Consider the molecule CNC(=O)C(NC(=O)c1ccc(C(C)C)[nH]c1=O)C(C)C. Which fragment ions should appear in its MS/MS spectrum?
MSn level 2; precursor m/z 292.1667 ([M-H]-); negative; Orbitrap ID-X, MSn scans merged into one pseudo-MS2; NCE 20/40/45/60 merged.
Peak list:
n, peak_mz, int, ion
1, 94.030, 37, C5H4NO-
2, 108.046, 11, C6H6NO-
3, 116.072, 67, 
4, 136.077, 96, C8H10NO-
5, 159.056, 16, C9H7N2O-
6, 161.072, 13, C9H9N2O-
7, 174.080, 12, C10H10N2O-
8, 193.098, 95, C10H13N2O2-
9, 214.062, 14, 
10, 230.093, 24, C12H12N3O2-
11, 231.101, 100, 
12, 292.167, 30, C15H22N3O3-
